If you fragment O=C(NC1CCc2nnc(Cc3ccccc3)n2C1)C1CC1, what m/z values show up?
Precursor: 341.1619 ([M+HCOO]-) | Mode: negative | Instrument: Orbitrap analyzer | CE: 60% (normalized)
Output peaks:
[41.998,0.077](CNO-)  [44.998,1.000]  [84.045,0.191](C4H6NO-)  [172.087,0.114](C10H10N3-)  [210.103,0.075](C13H12N3-)
